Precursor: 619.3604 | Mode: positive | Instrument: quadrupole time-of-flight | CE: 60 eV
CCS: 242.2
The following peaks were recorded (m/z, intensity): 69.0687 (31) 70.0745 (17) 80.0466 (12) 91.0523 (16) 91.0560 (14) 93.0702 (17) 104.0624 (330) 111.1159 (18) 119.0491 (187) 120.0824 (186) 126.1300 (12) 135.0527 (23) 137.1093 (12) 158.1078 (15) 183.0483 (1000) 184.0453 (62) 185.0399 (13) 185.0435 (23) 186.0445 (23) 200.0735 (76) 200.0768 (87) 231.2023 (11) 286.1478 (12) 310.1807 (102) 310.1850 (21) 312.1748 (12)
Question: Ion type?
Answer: [2M+H]+
Question: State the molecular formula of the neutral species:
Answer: C17H27NO2S
Question: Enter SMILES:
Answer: CC1CCC(NCc2ccc(CS(C)(=O)=O)cc2)CC1C
Question: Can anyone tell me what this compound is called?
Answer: N-{[4-(methanesulfonylmethyl)phenyl]methyl}-3,4-dimethylcyclohexan-1-amine
